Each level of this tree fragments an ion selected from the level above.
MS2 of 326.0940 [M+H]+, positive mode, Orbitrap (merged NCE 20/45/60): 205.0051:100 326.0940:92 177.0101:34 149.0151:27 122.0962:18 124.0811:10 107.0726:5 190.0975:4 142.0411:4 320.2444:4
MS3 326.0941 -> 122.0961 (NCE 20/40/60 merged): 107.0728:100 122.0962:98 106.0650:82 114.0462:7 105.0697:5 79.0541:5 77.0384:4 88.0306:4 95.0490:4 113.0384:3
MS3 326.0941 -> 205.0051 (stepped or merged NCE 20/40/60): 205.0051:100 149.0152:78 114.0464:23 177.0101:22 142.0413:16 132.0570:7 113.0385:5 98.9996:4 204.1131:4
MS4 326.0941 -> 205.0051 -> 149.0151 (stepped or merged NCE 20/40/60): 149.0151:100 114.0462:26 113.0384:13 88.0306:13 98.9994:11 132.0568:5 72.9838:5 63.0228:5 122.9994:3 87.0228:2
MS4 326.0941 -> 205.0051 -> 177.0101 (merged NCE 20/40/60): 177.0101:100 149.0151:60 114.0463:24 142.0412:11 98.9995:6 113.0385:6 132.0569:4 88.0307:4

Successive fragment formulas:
C19H17ClNO2+ -(C11H5ClO2)-> C8H12N+
C19H17ClNO2+ -(C8H11N)-> C11H6ClO2+ -(C2O2)-> C9H6Cl+
C19H17ClNO2+ -(C8H11N)-> C11H6ClO2+ -(CO)-> C10H6ClO+
Neutral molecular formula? C19H16ClNO2. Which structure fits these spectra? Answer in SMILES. Cc1cccc(C)c1NC(=O)C1=Cc2cc(Cl)ccc2OC=C1.
